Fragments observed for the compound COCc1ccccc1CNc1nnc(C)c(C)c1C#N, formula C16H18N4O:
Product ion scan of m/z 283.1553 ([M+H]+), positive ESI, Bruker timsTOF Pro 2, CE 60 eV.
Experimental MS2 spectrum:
minor (<5%): 78.034	166.066	193.073	235.099
moderate (5-30%): 91.030	91.055	102.047	105.046	116.050	117.058	118.065	132.056	140.050	192.069	194.073
major (>30%): 77.039	79.055	103.055	105.071
